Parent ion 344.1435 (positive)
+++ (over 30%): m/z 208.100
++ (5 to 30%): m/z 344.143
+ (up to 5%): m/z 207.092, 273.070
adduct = [M+H]+
formula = C18H21N3O2S
fragments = 208.100 C14H12N2+; 207.092 C14H11N2+
smiles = CCN(CC)S(=O)(=O)c1ccc(-c2cn3ccc(C)cc3n2)cc1
instrument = Bruker timsTOF Pro 2
collision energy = 40 eV
ccs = 189.0
